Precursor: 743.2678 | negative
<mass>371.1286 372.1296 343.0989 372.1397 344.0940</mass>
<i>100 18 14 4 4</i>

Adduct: [2M-H]-
Formula: C17H20N6O2S
Smiles: Cn1c(CNc2ncnc3ccc(S(C)(=O)=O)cc23)nnc1C1CCC1
Instrument: Bruker timsTOF Pro 2
Collision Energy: 60 eV
Ccs: 263.7
